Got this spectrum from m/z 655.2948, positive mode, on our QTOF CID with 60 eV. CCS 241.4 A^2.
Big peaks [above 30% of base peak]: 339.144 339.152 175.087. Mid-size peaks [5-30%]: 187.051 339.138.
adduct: [2M+Na]+
formula: C16H20N4O3
fragments: 187.051 C10H7N2O2+; 175.087 C10H11N2O+
smiles: COc1cc(CNC(=O)N2CCCC2c2cc(C)no2)ccn1
